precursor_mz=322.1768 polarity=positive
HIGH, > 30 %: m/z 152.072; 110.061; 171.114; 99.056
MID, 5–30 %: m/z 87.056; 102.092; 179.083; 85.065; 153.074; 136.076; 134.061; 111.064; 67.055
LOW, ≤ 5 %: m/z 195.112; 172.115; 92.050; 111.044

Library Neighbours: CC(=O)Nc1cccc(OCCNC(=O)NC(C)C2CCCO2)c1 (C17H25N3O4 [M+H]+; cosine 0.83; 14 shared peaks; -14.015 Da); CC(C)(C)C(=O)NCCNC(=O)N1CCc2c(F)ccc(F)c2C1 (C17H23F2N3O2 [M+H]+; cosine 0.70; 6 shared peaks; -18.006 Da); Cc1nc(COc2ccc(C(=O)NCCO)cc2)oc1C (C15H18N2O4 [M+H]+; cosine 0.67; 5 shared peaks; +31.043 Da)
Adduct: [M+H]+
Neutral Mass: 321.1689
Formula: C16H23N3O4
Precursor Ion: C16H24N3O4+
Smiles: CC(=O)Nc1cccc(OCCNC(=O)NC2CCOCC2)c1
Instrument: Bruker timsTOF Pro 2
Collision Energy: 40 eV
Ccs: 173.9
